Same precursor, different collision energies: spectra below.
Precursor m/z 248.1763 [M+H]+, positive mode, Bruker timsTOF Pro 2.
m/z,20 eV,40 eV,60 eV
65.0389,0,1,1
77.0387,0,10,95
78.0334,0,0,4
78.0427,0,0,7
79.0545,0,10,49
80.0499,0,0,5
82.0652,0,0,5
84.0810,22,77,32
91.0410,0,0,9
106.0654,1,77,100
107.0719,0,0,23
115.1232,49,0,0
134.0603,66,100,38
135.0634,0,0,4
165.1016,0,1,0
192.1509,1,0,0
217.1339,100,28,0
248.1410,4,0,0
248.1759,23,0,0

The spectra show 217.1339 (C13H17N2O+) as the strongest signal at low energy, with 106.0654 (C7H8N+) taking its place at high energy.
1. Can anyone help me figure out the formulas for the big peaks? 217.1339 C13H17N2O+; 134.0603 C8H8NO+; 115.1232 C6H15N2+; 106.0654 C7H8N+; 84.0810 C5H10N+; 79.0545 C6H7+; 77.0387 C6H5+
2. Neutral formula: C14H21N3O
3. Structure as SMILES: CNCC1CCCN1C(=O)Cc1ccc(C)nc1
